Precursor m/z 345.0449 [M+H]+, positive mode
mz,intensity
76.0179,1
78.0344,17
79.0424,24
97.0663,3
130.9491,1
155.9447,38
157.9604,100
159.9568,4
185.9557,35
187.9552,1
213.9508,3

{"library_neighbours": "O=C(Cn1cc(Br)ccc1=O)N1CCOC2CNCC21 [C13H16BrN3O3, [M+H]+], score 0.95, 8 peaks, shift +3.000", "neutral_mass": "344.0372", "formula": "C13H17BrN2O4", "groups": "amide, alcohol, pyridine, aryl bromide", "smiles": "CC1OCCC1(O)CNC(=O)Cn1cc(Br)ccc1=O", "instrument": "Bruker timsTOF Pro 2", "collision_energy": "60 eV", "ccs": "172.3"}
